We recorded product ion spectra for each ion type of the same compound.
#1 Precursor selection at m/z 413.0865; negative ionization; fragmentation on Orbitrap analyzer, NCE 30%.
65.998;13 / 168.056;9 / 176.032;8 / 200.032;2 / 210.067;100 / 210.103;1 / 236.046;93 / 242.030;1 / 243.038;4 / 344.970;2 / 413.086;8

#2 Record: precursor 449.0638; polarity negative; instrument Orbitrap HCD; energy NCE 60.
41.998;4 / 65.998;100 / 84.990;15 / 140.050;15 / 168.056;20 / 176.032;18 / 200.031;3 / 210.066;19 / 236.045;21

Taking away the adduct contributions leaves 414.0938 from 413.0865 as [M-H]-; 414.0944 from 449.0638 as [M+Cl]-.
- What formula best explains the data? C20H13F3N4O3
- Write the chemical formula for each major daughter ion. from the [M-H]- precursor, 236.046 C13H6N3O2-; 210.067 C12H8N3O-; 168.056 C10H6N3-; 65.998 C3NO-
- SMILES: O=C(Cc1nnc(-c2ccc3ncccc3c2)o1)Nc1ccc(OC(F)(F)F)cc1
